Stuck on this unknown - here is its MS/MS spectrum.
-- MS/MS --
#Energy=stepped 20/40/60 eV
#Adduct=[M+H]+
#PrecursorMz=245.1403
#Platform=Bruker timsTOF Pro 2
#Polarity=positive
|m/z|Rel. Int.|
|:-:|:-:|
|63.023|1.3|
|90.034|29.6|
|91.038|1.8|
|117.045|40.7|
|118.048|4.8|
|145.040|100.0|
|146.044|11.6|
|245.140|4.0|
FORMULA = C13H16N4O
SMILES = C(=O)(c1ccc2[nH]ncc2c1)N1CCNCC1C
